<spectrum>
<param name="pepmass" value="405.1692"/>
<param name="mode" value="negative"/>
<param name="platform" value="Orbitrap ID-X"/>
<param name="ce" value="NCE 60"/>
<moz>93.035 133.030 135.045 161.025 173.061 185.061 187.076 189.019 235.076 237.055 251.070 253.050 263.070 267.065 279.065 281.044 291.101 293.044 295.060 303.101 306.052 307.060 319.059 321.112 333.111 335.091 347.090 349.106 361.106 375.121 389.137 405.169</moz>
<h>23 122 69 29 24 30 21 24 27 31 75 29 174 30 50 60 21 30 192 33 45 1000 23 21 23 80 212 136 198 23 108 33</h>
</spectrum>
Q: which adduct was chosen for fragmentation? [M-H]-. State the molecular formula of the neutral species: C25H26O5. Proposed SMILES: CC(C)=CCc1c(O)c(CC=C(C)C)c2occ(-c3ccc(O)cc3)c(=O)c2c1O. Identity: 6,8-diprenylgenistein.
